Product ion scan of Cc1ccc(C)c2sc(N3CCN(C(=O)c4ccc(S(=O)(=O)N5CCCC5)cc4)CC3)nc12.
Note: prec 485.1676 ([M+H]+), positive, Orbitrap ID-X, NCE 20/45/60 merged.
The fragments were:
STRONG | 174.0913 [C11H12NO+] / 238.0533 [C11H12NO3S+] / 485.1671 [C24H29N4O3S2+]
MEDIUM | 105.0333 [C7H5O+] / 133.1008 / 146.0963 [C10H12N+]
WEAK | 118.0320 [C4H8NOS+] / 91.0541 / 246.1059 [C13H16N3S+]
